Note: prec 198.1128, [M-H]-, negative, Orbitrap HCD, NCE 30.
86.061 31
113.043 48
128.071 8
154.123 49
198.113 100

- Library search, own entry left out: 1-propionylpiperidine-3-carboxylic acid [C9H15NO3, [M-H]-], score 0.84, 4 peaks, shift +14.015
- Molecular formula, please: C10H17NO3
- MS2 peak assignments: 154.123 C9H16NO-; 128.071 C6H10NO2-; 86.061 C4H8NO-
- Which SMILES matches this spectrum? CC(C)C(=O)N1CCC(C(=O)O)CC1
